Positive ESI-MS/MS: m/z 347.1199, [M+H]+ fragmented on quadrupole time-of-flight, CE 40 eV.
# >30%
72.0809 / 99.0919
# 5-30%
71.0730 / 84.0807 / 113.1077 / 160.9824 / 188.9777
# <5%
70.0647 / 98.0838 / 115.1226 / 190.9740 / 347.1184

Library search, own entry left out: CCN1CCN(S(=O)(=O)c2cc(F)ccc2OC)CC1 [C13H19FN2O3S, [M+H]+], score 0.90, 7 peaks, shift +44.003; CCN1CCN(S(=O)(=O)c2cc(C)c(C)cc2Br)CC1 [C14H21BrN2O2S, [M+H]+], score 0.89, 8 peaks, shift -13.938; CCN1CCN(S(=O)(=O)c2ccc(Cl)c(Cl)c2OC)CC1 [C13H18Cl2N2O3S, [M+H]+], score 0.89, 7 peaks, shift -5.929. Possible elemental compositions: C12H26O7S2 (+1.8 ppm), C15H23ClN2O3S (+2.4 ppm), C15H26Cl2F2S (+7.5 ppm), C10H21ClF2N6OS (-8.1 ppm); 91 CHNOPSFCl formulas within 10 ppm. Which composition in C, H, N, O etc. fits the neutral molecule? C15H23ClN2O3S. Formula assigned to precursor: C15H24ClN2O3S+. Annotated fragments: 113.1077 C6H13N2+, 99.0919 C5H11N2+, 72.0809 C4H10N+. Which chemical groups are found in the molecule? tertiary amine; sulfonamide; benzene ring; piperazine; aryl chloride. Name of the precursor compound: 1-(5-chloro-2-ethoxy-4-methylbenzenesulfonyl)-4-ethylpiperazine. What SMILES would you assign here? c1(OCC)cc(C)c(Cl)cc1S(=O)(=O)N1CCN(CC)CC1.
